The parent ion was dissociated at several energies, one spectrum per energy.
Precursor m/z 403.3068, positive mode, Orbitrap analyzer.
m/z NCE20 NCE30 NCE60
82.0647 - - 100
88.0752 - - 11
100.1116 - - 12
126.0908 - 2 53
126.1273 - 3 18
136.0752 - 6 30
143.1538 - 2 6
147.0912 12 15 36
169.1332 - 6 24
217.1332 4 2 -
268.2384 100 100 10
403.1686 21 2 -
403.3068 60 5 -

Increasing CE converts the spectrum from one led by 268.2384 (C15H30N3O+) to one led by 82.0647 (C5H8N+).
{"adduct": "[M+H]+", "fragments": "268.2384 C15H30N3O+; 169.1332 C9H17N2O+; 147.0912 C9H11N2+; 136.0752 C8H10NO+; 126.1273 C8H16N+; 126.0908 C7H12NO+; 100.1116 C6H14N+; 88.0752 C4H10NO+", "formula": "C23H38N4O2", "smiles": "Cc1[nH]c(C(=O)N2CCC(CC(=O)NCCN3CCCCCC3)CC2)c(C)c1C"}
